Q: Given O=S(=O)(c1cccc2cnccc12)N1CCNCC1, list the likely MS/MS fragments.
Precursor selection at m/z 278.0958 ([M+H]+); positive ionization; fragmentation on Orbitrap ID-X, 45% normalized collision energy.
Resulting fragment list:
[44.0494, 21],
[56.0494, 4],
[57.0572, 12],
[85.0759, 100],
[86.0837, 39],
[129.0573, 3],
[130.0652, 6],
[146.0602, 9],
[194.0275, 2]
